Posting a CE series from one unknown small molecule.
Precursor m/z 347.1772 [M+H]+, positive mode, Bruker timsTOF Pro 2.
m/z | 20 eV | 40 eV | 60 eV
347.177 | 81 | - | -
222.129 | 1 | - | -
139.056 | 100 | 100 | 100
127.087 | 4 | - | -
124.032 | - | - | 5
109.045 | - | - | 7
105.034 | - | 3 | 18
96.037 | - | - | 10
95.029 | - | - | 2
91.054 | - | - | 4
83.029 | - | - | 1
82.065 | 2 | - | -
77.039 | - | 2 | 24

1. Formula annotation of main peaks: 139.056 C8H8FO+; 105.034 C7H5O+; 96.037 C6H5F+; 77.039 C6H5+
2. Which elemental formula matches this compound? C19H23FN2O3
3. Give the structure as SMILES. COc1ccc(CN2CCC(NC(=O)c3ccc(C)o3)CC2)cc1F
